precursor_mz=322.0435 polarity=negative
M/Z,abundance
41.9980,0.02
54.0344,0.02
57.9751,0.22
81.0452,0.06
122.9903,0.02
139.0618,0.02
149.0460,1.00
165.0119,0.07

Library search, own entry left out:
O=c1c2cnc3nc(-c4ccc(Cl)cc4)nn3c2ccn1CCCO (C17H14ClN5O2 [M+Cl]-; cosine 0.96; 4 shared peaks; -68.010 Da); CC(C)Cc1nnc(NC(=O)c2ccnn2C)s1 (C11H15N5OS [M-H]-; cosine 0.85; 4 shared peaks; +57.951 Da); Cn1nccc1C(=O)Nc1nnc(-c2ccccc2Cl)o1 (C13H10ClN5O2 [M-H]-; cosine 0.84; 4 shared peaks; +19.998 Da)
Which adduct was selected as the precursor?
[M-H]-
Which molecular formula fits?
C12H13N5O2S2
Interpreted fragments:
81.0452 C4H5N2-; 57.9751 CNS-
Output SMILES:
Cn1nccc1C(=O)NC(=S)NNC(=O)Cc1cccs1
MS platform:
Orbitrap ID-X
Which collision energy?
60% (normalized)
